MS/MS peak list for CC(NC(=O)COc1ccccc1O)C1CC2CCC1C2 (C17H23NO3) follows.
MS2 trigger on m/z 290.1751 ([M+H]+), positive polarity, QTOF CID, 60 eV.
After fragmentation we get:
strong (>30%): 77.0389 [C6H5+] 79.0546 [C6H7+] 81.0702 [C6H9+] 95.0497 [C6H7O+]
medium (5-30%): 65.0388 [C5H5+] 67.0547 [C5H7+] 93.0338 [C6H5O+] 110.0360 [C6H6O2+]
weak (<5%): 91.0539 [C7H7+] 93.0703 [C7H9+] 123.0451 [C7H7O2+]
CCS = 173.8
